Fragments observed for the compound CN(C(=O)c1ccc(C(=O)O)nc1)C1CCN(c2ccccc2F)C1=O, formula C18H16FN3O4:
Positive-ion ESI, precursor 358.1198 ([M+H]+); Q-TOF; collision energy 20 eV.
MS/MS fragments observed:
+++ (over 30%):
312.1149, 340.1097, 358.1204
++ (5 to 30%):
207.0770, 281.0728, 314.1308
+ (up to 5%):
106.0293, 124.0560, 150.0189, 207.0942, 229.0776, 284.1204
CCS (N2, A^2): 182.7
